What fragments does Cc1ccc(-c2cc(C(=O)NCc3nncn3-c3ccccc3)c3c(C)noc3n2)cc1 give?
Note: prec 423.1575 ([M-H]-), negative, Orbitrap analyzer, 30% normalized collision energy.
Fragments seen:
S > 30 % | 117.0461 [C7H5N2-], 182.0614, 342.1248
M 5–30 % | 171.0679 [C9H7N4-], 196.0771, 199.0627 [C10H7N4O-], 223.0880 [C14H11N2O-], 315.1142, 423.1578 [C24H19N6O2-]
W ≤ 5 % | 265.0855
